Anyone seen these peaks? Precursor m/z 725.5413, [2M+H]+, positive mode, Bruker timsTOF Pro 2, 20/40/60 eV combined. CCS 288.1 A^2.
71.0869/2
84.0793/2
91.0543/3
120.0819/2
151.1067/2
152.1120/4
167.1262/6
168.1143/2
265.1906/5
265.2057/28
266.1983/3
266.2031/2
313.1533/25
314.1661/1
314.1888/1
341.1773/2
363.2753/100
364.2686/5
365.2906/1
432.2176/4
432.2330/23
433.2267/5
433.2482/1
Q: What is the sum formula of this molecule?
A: C20H34N4O2
Q: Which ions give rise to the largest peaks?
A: 363.2753 C20H35N4O2+, 265.1906 C15H25N2O2+
Q: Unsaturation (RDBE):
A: 6
Q: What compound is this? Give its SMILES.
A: Cn1cc(C2CN(C(=O)CC(C)(C)C)CC2NC(=O)CC(C)(C)C)cn1
